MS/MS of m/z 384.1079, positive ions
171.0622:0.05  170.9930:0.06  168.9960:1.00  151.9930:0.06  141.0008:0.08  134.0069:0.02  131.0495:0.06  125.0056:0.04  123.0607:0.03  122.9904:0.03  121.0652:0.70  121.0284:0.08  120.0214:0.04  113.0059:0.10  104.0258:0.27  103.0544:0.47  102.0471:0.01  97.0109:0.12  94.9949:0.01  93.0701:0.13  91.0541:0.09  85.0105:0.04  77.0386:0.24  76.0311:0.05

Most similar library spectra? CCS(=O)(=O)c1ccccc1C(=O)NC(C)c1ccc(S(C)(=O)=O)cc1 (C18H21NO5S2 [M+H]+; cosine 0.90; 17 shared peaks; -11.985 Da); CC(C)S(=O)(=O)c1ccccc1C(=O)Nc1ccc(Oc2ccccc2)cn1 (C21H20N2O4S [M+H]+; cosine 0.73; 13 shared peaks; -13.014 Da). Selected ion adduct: [M+H]+. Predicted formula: C18H19F2NO4S. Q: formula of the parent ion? C18H20F2NO4S+. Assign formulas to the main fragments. 121.0652 C8H9O+; 104.0258 C7H4O+; 103.0544 C8H7+. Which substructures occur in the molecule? amide, sulfone, benzene ring. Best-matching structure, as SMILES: CCS(=O)(=O)c1ccccc1C(=O)NC(C)c1cccc(OC(F)F)c1. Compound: N-{1-[3-(difluoromethoxy)phenyl]ethyl}-2-(ethanesulfonyl)benzamide. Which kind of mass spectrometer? Bruker timsTOF Pro 2. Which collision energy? 60 eV. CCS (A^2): 182.4.
